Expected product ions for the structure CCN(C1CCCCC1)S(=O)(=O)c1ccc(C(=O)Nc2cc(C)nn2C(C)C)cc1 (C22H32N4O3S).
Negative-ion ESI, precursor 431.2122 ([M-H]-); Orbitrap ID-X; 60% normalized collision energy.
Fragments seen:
**major** 241.121
**moderate** 80.026,122.035,139.993,166.098,199.074,245.116,273.111
**minor** 63.962,64.970,108.021,124.051,135.008
